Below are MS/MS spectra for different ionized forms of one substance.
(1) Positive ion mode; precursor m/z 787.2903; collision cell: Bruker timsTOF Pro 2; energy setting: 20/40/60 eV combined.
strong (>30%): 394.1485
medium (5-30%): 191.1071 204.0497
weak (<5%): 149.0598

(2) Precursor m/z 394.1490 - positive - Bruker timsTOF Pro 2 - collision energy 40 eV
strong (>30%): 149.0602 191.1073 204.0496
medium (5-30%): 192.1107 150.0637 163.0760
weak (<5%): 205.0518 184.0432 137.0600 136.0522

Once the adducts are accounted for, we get 393.1415 from 787.2903 as [2M+H]+; 393.1417 from 394.1490 as [M+H]+.
Identify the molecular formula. C18H18F3N5O2
Interpreted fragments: from the [2M+H]+ precursor, 394.1485 C18H19F3N5O2+; 204.0497 C6H5F3N5+; 191.1071 C12H15O2+
Please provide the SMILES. CC(C)C(Nc1ccc2nnc(C(F)(F)F)n2n1)c1ccc2c(c1)OCCO2
